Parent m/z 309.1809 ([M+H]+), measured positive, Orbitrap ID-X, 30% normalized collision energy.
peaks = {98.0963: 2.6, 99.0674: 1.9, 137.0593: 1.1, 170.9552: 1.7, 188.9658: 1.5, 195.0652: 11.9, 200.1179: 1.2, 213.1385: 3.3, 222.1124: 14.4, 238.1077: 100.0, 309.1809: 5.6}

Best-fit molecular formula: C16H24N2O4
What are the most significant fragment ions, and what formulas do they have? 238.1077 C12H16NO4+, 222.1124 C12H16NO3+, 195.0652 C10H11O4+
Double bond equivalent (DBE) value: 6
Output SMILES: COc1cc(C(=O)NCCN2CCCC2)cc(OC)c1OC
